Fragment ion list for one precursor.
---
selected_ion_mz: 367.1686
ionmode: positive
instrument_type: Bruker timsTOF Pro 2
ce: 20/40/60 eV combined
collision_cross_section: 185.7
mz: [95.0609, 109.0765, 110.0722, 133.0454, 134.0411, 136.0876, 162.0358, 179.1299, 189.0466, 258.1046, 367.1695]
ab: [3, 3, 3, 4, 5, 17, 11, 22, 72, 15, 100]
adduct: [M+H]+
formula: C19H19FN6O
rdbe: 13
groups: amide; aniline nitrogen; benzene ring; piperazine; pyrazole; pyrimidine; aryl fluoride
name: 4-{4-[3-(2-fluorophenyl)-1H-pyrazole-4-carbonyl]piperazin-1-yl}-2-methylpyrimidine
smiles: Cc1nccc(N2CCN(C(=O)c3c[nH]nc3-c3ccccc3F)CC2)n1
